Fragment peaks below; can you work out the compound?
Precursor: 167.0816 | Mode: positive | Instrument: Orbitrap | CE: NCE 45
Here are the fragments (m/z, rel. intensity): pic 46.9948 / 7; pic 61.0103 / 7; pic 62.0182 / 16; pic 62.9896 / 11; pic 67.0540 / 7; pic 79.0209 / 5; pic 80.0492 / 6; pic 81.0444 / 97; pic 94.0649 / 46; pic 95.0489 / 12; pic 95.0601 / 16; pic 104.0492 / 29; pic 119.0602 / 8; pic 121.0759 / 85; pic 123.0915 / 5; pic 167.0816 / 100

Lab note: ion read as [M+H]+, so M = 167.0816 - 1.0073 = 166.0743 Da.
Formula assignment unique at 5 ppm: C8H10N2O2 (err +0.6 ppm, RDBE 5).
Fragment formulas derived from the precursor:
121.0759 C7H9N2+, loss of formic acid (or H2O + CO) (CH2O2)
119.0602 C7H7N2+, loss of CH4O2
104.0492 C7H6N+, loss of CH5NO2
95.0601 C5H7N2+, loss of C3H4O2
94.0649 C6H8N+, loss of C2H3NO2
81.0444 C4H5N2+, loss of C4H6O2
67.0540 C5H7+, loss of C3H4N2O2
ID: C1c2cncn2CCC1C(=O)O  FORMULA: C8H10N2O2
